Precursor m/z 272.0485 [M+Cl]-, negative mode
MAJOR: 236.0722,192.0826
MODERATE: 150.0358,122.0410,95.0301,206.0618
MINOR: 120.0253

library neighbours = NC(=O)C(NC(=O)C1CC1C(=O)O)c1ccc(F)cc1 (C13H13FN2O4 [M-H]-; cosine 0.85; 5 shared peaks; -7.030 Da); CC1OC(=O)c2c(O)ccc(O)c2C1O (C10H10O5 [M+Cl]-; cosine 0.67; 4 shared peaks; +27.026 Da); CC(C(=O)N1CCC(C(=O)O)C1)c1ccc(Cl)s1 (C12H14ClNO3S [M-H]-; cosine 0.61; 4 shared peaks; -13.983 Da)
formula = C12H12FNO3
precursor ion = C12H12ClFNO3-
fragments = 236.0722 C12H11FNO3-; 192.0826 C11H11FNO-; 150.0358 C8H5FNO-
rdbe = 7
groups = carboxylic acid; lactam; benzene ring; aryl fluoride
smiles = O=C(O)C1CC(=O)N(Cc2cccc(F)c2)C1
instrument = Orbitrap ID-X, MSn scans merged into one pseudo-MS2
collision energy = stepped or merged NCE 15/20/40/60
